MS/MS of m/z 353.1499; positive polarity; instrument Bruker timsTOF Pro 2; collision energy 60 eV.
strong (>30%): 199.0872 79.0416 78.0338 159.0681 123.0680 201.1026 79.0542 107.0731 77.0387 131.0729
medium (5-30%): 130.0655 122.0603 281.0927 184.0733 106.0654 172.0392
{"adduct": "[M+H]+", "neutral_mass": "352.1423", "precursor_ion": "C20H21N2O4+", "diagnostic_ions": "77.0387 = phenyl", "formula": "C20H20N2O4", "groups": "carboxylic acid, amide, benzene ring, pyridine", "smiles": "Cc1cc(NC(=O)C2CC=CCC2C(=O)O)ccc1Oc1cccnc1"}
